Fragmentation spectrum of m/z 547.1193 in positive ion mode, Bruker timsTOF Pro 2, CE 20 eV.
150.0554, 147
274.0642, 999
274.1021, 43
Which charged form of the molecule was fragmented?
[2M+H]+
Molecular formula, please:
C13H11N3O2S
Fragment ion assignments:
274.0642 C13H12N3O2S+
Name:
4-methyl-1-{[3-(thiophen-3-yl)-1,2,4-oxadiazol-5-yl]methyl}-1,2-dihydropyridin-2-one
Output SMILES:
Cc1ccn(Cc2nc(-c3ccsc3)no2)c(=O)c1
